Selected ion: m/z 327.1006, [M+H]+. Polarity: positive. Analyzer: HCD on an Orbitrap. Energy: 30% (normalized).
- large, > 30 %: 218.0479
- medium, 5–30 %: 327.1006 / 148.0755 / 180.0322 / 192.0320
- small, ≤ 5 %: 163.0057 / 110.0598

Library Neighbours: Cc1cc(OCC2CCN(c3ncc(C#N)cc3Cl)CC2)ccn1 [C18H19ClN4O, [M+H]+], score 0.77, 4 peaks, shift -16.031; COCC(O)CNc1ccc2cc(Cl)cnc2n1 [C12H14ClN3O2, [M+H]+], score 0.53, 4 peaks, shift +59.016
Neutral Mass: 326.0934
Formula: C17H15ClN4O
Fragments: 218.0479 C11H9ClN3+; 192.0320 C9H7ClN3+; 180.0322 C8H7ClN3+; 148.0755 C9H10NO+
Smiles: Cc1cc(OC2CN(c3ncnc4ccc(Cl)cc34)C2)ccn1
